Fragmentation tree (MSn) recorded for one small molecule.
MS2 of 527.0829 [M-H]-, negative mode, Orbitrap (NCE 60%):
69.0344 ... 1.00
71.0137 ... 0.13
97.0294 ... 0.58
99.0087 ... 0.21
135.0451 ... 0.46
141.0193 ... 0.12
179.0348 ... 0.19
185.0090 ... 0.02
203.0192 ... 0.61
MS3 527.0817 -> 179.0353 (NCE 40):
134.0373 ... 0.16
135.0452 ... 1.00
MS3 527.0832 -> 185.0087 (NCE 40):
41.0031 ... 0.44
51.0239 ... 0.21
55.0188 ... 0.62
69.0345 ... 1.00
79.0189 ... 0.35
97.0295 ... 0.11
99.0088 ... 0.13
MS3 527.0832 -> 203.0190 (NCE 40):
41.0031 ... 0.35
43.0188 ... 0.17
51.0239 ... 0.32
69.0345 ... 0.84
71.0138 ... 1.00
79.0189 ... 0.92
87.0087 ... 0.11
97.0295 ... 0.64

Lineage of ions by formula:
C25H19O13- -(C16H12O9)-> C9H7O4-
C25H19O13- -(C18H14O7)-> C7H5O6-
C25H19O13- -(C18H12O6)-> C7H7O7-
Question: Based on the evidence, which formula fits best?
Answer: C25H20O13
Question: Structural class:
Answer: Organic acids and derivatives > Carboxylic acids and derivatives > Tetracarboxylic acids and derivatives
Question: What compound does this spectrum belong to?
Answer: (2S,3R,4R)-3,4-bis[[(E)-3-(3,4-dihydroxyphenyl)prop-2-enoyl]oxy]-3,4-dihydro-2H-pyran-2,6-dicarboxylic acid
Question: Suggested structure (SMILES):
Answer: O=C(C=Cc1ccc(O)c(O)c1)OC1C=C(C(=O)O)OC(C(=O)O)C1OC(=O)C=Cc1ccc(O)c(O)c1
